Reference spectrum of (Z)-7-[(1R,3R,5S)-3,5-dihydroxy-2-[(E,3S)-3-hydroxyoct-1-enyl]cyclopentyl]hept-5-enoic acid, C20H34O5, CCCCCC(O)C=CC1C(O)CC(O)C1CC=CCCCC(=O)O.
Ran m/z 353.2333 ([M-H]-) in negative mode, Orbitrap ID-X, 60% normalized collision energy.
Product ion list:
Ion m/z	41.0030	43.0186	59.0135	69.0344	71.0136	83.0500	165.1283	193.1234
Intensity	920	866	782	339	324	999	372	361
label	C2HO-	C2H3O-	C2H3O2-	C4H5O-	C3H3O2-	C5H7O-	C11H17O-	C12H17O2-
